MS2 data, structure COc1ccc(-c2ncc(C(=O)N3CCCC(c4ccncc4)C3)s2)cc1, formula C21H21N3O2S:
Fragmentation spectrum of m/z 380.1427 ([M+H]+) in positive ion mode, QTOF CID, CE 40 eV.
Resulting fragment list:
117.0582 5 C8H7N+
120.0812 89 C8H10N+
130.0659 13 C9H8N+
131.0736 24 C9H9N+
144.0816 19 C10H10N+
146.0972 88 C10H12N+
177.0254 4 C9H7NOS+
189.1030 7 C11H13N2O+
190.0332 100 C10H8NOS+
192.0487 24 C10H10NOS+
218.0282 72 C11H8NO2S+
380.1435 6 C21H22N3O2S+
Collision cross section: 201.6
